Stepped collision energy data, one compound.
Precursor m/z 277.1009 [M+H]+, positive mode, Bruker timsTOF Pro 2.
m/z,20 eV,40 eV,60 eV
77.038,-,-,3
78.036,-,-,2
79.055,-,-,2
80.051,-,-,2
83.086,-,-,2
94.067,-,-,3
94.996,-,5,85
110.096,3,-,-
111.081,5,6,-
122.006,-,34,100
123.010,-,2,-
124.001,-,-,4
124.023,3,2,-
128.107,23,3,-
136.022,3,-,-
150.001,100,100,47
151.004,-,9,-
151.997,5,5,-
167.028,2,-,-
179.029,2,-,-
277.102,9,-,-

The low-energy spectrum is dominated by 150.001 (C7H4NOS+), the high-energy spectrum by 122.006 (C6H4NS+).
- Main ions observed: 150.001 C7H4NOS+; 128.107 C7H14NO+; 122.006 C6H4NS+
- Best-fit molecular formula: C14H16N2O2S
- Common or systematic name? N-{6-oxaspiro[2.5]octan-1-yl}-4H-thieno[3,2-b]pyrrole-5-carboxamide
- Structure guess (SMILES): O=C(NC1CC12CCOCC2)c1cc2sccc2[nH]1
